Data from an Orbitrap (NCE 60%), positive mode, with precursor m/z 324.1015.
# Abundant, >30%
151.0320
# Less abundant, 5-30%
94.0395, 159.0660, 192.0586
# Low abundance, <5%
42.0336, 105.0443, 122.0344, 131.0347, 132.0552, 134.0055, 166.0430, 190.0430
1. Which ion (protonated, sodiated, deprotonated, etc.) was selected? [M+H]+
2. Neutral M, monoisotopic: 323.0953
3. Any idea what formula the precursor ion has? C15H14N7S+
4. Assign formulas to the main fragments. 192.0586 C9H10N3S+, 190.0430 C9H8N3S+, 166.0430 C7H8N3S+, 159.0660 C8H7N4+, 94.0395 C4H4N3+
5. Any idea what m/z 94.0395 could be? C4H4N3+
6. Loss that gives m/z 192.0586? C6H4N4
7. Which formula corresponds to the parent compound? C15H13N7S
8. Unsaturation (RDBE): 13
9. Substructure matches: aniline nitrogen, nitrile, thiophene, pyrimidine
10. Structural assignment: CN(c1ncnc2ccsc12)C1CN(c2nccnc2C#N)C1
